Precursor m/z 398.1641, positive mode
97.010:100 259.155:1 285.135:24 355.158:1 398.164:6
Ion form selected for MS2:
[M+H]+
Top-ranked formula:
C20H23N5O2S
Major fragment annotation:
285.135 C15H17N4O2+, 97.010 C5H5S+
Give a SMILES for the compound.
Cn1nc(C2CCCN(C(=O)NCc3cccs3)C2)n(-c2ccccc2)c1=O
Which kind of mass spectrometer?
Orbitrap ID-X
Energy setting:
NCE 20%
